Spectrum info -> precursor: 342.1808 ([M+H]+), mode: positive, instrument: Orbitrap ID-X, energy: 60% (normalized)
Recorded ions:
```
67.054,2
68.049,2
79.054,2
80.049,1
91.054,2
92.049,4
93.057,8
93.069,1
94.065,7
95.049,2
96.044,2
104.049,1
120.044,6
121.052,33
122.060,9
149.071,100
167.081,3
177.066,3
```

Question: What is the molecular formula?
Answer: C19H23N3O3
Question: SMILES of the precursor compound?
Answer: c1(C2CC2)ccc(=O)n(CC(=O)NCCOc2cc(C)cc(C)c2)n1
